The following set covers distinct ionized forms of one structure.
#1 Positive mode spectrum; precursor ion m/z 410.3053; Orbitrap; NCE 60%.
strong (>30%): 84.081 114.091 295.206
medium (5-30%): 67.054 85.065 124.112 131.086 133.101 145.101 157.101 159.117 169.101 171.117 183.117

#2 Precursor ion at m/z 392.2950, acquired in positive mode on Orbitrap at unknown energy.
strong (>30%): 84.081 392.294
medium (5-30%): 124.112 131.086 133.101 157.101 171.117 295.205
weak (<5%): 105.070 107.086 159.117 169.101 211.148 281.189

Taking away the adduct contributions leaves 409.2980 from 410.3053 as [M+H]+, 409.2983 from 392.2950 as [M+H-H2O]+.
{"formula": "C27H39NO2", "fragments": "from the [M+H-H2O]+ precursor, 295.205 C21H27O+, 171.117 C13H15+, 157.101 C12H13+, 124.112 C8H14N+, 84.081 C5H10N+", "smiles": "Cc1c(C(C)C2NCC(C)CC2O)ccc2c1CC1C2CC=C2CC(O)CCC21C", "name": "Veratramine"}
